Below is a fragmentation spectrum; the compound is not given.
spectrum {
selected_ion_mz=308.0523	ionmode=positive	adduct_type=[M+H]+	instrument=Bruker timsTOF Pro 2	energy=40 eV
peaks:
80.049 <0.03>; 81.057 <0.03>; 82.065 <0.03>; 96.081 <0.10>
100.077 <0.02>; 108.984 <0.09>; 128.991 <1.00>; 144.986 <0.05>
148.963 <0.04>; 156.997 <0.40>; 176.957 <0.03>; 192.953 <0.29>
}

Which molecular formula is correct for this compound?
C12H15ClFNO3S
Give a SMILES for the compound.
CC1CN(S(=O)(=O)c2cccc(Cl)c2F)CC1CO
Chemical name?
[(3S,4S)-1-(3-chloro-2-fluorobenzenesulfonyl)-4-methylpyrrolidin-3-yl]methanol
